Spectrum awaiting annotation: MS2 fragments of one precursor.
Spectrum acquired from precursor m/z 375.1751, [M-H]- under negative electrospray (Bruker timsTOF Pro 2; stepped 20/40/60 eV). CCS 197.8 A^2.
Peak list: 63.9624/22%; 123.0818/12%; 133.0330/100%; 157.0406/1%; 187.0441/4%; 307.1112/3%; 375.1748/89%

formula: C20H28N2O3S
smiles: CC(C)Cn1ccc2cc(NC(=O)CCS(=O)(=O)C3CCCC3)ccc21
